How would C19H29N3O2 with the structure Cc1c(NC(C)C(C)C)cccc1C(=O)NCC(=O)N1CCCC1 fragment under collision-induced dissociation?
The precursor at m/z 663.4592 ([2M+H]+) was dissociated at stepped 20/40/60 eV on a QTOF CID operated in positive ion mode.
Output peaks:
[332.2338,100] / [262.1594,2] / [261.1608,9] / [204.1389,92] / [176.1442,4] / [134.0607,6] / [72.0808,27]
Ion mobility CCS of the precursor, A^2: 267.9
